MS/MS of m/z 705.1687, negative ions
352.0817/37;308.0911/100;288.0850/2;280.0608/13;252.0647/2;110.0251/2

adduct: [2M-H]-
formula: C17H14F3NO4
precursor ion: C34H27F6N2O8-
smiles: O=C(O)c1coc(C(=O)NC2(c3cccc(C(F)(F)F)c3)CCC2)c1
instrument: Bruker timsTOF Pro 2
collision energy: 40 eV
ccs: 271.2
